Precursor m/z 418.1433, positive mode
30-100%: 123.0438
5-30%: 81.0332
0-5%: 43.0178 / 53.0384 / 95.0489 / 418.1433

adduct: [M+H]+
neutral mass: 417.1358
formula: C20H23N3O5S
groups: amide, lactam, sulfonamide, benzene ring, piperazine, furan
smiles: Cc1cc(C(=O)N2CCN(S(=O)(=O)c3ccc4c(c3)C(=O)NCC4)CC2)c(C)o1
instrument: Orbitrap ID-X
collision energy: NCE 20/30/60 merged
